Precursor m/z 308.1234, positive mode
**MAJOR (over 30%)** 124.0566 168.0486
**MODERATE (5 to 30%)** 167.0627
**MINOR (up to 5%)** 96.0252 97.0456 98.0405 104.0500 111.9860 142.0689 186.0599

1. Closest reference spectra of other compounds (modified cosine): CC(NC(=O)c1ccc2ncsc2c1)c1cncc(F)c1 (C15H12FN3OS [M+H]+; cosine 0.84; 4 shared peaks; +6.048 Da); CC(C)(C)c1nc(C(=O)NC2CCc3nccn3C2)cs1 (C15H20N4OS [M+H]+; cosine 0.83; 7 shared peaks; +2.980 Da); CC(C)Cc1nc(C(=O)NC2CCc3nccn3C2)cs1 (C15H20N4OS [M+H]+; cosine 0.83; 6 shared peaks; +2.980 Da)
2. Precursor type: [M+H]+
3. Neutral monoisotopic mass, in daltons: 307.1155
4. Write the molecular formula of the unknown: C15H18FN3OS
5. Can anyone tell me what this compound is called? 2-tert-butyl-N-[1-(5-fluoropyridin-3-yl)ethyl]-1,3-thiazole-4-carboxamide
6. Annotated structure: CC(NC(=O)c1csc(C(C)(C)C)n1)c1cncc(F)c1
7. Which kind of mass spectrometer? Bruker timsTOF Pro 2
8. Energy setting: 40 eV
9. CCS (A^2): 180.5
